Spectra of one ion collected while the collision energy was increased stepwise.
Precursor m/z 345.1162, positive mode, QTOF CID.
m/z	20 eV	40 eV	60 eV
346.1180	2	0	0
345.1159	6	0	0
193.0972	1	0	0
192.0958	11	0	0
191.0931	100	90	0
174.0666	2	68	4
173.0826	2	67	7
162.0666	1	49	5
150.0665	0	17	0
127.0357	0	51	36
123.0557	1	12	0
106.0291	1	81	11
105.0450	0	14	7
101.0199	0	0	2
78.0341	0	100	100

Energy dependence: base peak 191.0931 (C9H11N4O+) at low CE -> 78.0341 (C5H4N+) at high CE.
ADDUCT	[M+H]+
FORMULA	C17H14F2N4O2
SMILES	O=C(Cc1cc(F)ccc1F)NCCc1noc(-c2ccccn2)n1
